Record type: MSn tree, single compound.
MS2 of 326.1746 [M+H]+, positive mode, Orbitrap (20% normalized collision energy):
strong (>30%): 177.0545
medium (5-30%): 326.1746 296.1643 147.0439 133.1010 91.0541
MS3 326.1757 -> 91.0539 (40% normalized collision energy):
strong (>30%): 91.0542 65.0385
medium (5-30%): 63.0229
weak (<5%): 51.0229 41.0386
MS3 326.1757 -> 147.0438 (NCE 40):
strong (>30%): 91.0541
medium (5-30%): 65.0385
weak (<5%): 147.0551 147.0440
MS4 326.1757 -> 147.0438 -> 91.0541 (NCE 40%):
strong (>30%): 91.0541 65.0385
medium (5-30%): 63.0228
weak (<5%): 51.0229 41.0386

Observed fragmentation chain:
C20H24NO3+ -(C13H17NO3)-> C7H7+
C20H24NO3+ -(C11H17NO)-> C9H7O2+ -(C2O2)-> C7H7+
What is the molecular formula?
C20H23NO3
Structure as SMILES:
CCc1ccc(CCNC(=O)c2ccc(C3(O)COC3)cc2)cc1
